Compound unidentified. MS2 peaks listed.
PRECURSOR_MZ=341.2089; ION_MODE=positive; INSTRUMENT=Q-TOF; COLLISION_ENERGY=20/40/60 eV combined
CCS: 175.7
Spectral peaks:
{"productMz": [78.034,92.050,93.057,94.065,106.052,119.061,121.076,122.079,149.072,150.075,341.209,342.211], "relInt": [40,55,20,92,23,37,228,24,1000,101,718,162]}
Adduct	[M+H]+
Formula	C18H24N6O
Groups	amide, pyridine
Smiles	Cc1ccc(N2CCCN(C(=O)c3cnccc3N(C)C)CC2)nn1
